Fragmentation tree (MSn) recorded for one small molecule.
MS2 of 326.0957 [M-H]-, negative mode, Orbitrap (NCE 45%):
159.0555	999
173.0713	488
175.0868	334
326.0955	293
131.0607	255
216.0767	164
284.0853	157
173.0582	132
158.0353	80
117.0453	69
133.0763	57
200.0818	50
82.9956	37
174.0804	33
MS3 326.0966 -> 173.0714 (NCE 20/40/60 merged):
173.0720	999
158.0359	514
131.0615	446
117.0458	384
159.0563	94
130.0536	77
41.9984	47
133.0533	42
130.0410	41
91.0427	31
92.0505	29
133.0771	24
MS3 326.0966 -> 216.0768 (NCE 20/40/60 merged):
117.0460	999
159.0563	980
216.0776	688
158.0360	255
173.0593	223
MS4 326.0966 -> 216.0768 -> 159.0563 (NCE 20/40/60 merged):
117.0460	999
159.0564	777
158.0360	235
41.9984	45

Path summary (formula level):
C17H16N3O2S- -(C7H7NOS)-> C10H9N2O-
C17H16N3O2S- -(C6H6S)-> C11H10N3O2- -(C2H3NO)-> C9H7N2O-
1. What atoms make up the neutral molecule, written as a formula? C17H17N3O2S
2. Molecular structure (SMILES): C(C)(=O)Nc1ccc(C2=NN(C(C)=O)C(c3cccs3)C2)cc1
